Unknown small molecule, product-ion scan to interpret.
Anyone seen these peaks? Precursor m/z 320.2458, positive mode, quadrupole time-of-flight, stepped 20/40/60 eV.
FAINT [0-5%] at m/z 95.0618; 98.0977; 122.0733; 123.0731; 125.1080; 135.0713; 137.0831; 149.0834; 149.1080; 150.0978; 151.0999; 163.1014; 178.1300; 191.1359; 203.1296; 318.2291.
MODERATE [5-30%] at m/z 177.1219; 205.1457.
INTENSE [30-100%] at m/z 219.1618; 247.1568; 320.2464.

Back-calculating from [M+H]+, 320.2458 - 1.0073 yields a neutral mass of 319.2385 Da.
Entry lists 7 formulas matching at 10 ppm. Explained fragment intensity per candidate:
C15H34N3O2P -1.1 ppm, 90%
C16H34ClN3O -1.6 ppm, 88%
C17H29N5O +4.1 ppm, 92%
Coverage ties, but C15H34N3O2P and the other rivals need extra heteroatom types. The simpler C17H29N5O is right (+4.1 ppm; RDBE 6).
Fragment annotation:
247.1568 C13H19N4O+, loss of diethylamine (C4H11N)
219.1618 C12H19N4+, loss of C5H11NO
205.1457 C11H17N4+, loss of C6H13NO
In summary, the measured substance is C1CCN(c2cc(N(C)CC(=O)N(CC)CC)ncn2)CC1C, of composition C17H29N5O.
